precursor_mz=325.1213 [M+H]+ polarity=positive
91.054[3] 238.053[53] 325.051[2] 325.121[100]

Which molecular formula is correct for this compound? C15H20N2O4S. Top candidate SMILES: c1cc(C(=O)N2CCOCC2)ccc1N1CCCCS1(=O)=O. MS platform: Orbitrap ID-X. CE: 20% (normalized).
